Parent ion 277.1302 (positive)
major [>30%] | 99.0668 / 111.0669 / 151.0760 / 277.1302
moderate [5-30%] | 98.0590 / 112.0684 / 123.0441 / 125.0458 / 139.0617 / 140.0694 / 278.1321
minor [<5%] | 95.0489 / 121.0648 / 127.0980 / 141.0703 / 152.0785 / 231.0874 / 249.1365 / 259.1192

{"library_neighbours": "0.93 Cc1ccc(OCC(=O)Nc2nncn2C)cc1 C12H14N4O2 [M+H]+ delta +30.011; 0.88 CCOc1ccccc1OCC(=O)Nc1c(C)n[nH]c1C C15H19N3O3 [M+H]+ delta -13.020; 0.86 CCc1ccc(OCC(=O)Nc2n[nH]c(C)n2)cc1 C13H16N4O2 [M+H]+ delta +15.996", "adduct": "[M+H]+", "candidate_formulas": "C13H16N4O3 (+2.5 ppm), C11H18F2N4S (+3.3 ppm), C9H20F3N2O2P (+5.3 ppm); 17 CHNOPSFCl formulas within 10 ppm", "formula": "C13H16N4O3", "precursor_ion": "C13H17N4O3+", "fragments": "151.0760 C9H11O2+; 140.0694 C7H10NO2+; 139.0617 C5H7N4O+; 125.0458 C4H5N4O+; 123.0441 C7H7O2+; 121.0648 C8H9O+; 111.0669 C4H7N4+; 99.0668 C3H7N4+", "smiles": "CCOc1ccccc1OCC(=O)Nc1n[nH]c(C)n1", "instrument": "Bruker timsTOF Pro 2", "collision_energy": "20 eV", "ccs": "160.6"}
